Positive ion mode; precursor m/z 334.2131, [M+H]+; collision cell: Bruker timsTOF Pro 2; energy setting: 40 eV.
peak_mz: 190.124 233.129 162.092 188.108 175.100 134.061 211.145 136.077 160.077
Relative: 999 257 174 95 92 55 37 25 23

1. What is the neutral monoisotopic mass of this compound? 333.2052
2. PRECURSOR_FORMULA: C18H28N3O3+
3. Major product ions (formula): 233.129 C13H17N2O2+, 190.124 C12H16NO+, 162.092 C10H12NO+
4. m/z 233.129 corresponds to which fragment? C13H17N2O2+
5. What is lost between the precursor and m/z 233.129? C5H11NO
6. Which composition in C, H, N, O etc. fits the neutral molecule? C18H27N3O3
7. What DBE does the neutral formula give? 7
8. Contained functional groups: methoxy; aniline nitrogen; urea; benzene ring; piperidine; morpholine
9. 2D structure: COc1cccc(N2CCCC(NC(=O)N3CCOCC3C)C2)c1
